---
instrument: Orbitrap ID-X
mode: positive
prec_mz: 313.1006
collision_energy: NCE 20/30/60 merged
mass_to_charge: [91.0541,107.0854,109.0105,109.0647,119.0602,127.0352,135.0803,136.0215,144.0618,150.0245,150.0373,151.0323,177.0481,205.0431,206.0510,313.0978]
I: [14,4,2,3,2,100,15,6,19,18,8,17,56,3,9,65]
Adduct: [M+H]+
Formula: C17H16N2O2S
Fragments: 206.0510 C10H10N2OS+; 177.0481 C9H9N2S+; 151.0323 C7H7N2S+; 150.0245 C7H6N2S+; 136.0215 C7H6NS+; 135.0803 C9H11O+; 107.0854 C8H11+; 91.0541 C7H7+
Smiles: c1cccc2sc(NC(=O)C(C)Oc3ccccc3C)nc12
Name: N-(1,3-benzothiazol-2-yl)-2-(2-methylphenoxy)propanamide
